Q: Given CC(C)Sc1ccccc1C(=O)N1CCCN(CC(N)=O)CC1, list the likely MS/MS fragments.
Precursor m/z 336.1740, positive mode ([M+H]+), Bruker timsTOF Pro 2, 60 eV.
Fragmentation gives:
mz: 163.038 161.043 149.041 137.006 135.027 134.019 128.062 127.055 117.070 115.055 111.007 109.011 91.054 77.040 65.039
Height: 0.05 0.86 0.03 0.99 0.22 0.06 0.81 0.10 0.16 0.09 0.06 1.00 0.15 0.03 0.03
ion: - [C10H9S+] [C9H9S+] [C7H5OS+] [C8H7S+] [C8H6S+] - - - - - [C6H5S+] - [C6H5+] [C5H5+]
